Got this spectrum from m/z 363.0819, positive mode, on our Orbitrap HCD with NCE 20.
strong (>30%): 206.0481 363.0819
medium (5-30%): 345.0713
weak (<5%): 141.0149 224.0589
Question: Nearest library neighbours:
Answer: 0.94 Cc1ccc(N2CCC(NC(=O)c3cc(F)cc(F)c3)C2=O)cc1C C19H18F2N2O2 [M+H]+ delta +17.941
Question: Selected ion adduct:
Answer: [M+H]+
Question: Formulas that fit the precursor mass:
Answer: C17H13ClF2N4O (+0.1 ppm), C13H22F3O2PS2 (-1.3 ppm), C11H17F3N2O6S (-3.6 ppm), C9H20ClFN6O2S2 (-4.3 ppm); 71 CHNOPSFCl formulas within 5 ppm
Question: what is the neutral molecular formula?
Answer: C17H13ClF2N4O
Question: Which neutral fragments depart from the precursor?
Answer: H2O (water) to 345.0713
Question: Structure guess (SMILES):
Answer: c1(C(=O)NCCc2nc(-c3ccc(Cl)cc3)n[nH]2)cc(F)cc(F)c1
